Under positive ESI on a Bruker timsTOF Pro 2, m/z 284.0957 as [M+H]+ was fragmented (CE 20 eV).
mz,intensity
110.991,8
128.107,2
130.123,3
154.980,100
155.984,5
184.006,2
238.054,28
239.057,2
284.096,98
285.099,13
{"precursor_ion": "C13H18NO4S+", "formula": "C13H17NO4S", "rdbe": "6", "smiles": "CCOCC1CCN(C(=O)c2ccc(C(=O)O)s2)C1"}
